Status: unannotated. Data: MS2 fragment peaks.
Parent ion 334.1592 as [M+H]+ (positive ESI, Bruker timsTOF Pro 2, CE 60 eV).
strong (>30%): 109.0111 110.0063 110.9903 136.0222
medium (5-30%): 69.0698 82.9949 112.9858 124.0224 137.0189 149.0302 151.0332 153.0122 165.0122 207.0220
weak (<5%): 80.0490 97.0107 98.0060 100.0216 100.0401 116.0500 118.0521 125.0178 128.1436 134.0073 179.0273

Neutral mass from [M+H]+: 334.1592 - 1.0073 = 333.1519 Da.
48 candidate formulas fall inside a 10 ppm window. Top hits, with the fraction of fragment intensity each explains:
C17H23N3O2S +2.5 ppm, 99%
C10H20FN9OS +7.1 ppm, 99%
C12H21F2N7S -8.4 ppm, 98%
Candidate C17H23N3O2S preferred (+2.5 ppm, RDBE 8); candidates such as C10H20FN9OS achieve the same coverage only with more heteroatom kinds.
Fragments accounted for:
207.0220 C9H7N2O2S+, loss of C8H17N
165.0122 C7H5N2OS+, loss of C10H19NO
153.0122 C6H5N2OS+, loss of C11H19NO
151.0332 C7H7N2S+, loss of C10H17NO2
137.0189 C6H5N2S+, loss of C11H19NO2
82.9949 C4H3S+, loss of C13H21N3O2
69.0698 C5H9+, loss of C12H15N3O2S
Fragment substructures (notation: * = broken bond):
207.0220 *C(=O)CCc1nnc(-c2ccsc2)o1
165.0122 *Cc1nnc(-c2ccsc2)o1
153.0122 *c1nnc(-c2ccsc2)o1
82.9949 *c1ccsc1
Identified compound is 1-[2-(propan-2-yl)piperidin-1-yl]-3-[5-(thiophen-3-yl)-1,3,4-oxadiazol-2-yl]propan-1-one; C17H23N3O2S; CC(C)C1CCCCN1C(=O)CCc1nnc(-c2ccsc2)o1
